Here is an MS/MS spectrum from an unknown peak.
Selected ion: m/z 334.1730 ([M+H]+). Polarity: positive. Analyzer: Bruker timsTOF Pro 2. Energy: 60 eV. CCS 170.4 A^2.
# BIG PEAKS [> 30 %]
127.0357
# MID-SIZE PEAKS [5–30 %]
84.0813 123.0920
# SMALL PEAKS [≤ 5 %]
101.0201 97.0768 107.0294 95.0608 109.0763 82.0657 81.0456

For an [M+H]+ ion, the uncharged species has mass 334.1730 - 1.0073 = 333.1657 Da.
33 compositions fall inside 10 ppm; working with C18H21F2N3O (+1.4 ppm; RDBE 9).
What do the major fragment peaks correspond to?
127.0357 C7H5F2+, loss of C11H17N3O
123.0920 C7H11N2+, loss of C11H11F2NO
107.0294 C7H4F+, loss of C11H18FN3O
97.0768 C5H9N2+, loss of C13H13F2NO
84.0813 C5H10N+, loss of C13H12F2N2O; tetrahydropyridinium (piperidine type)
Annotated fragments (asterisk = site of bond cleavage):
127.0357 *Cc1cc(F)ccc1F
97.0768 *c1cnn(CC)c1
84.0813 *C1CCN(*)CC1
Conclusion: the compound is CCn1cc(C2CCN(C(=O)Cc3cc(F)ccc3F)CC2)cn1, formula C18H21F2N3O.
